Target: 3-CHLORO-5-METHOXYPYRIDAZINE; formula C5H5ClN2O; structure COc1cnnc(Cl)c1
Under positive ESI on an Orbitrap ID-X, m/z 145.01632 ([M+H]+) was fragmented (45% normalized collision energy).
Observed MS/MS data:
42.03368 = 0.07
54.03359 = 0.12
55.01761 = 0.13
61.97892 = 0.03
62.99932 = 0.06
67.01722 = 0.05
68.01276 = 1.00
82.02838 = 0.04
101.98635 = 0.04
101.99760 = 0.13 C3H3ClN2+
129.99251 = 0.09 C4H3ClN2O+
131.00035 = 0.03 C4H4ClN2O+
145.01605 = 0.74 C5H6ClN2O+
